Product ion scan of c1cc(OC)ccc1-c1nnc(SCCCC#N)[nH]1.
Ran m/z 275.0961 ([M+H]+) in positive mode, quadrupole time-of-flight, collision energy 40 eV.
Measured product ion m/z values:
Medium [5-30%] at m/z 122.061,133.049,150.079,151.009,165.036,166.034,192.023.
Strong [30-100%] at m/z 134.061,149.072,193.031,207.047,208.055.
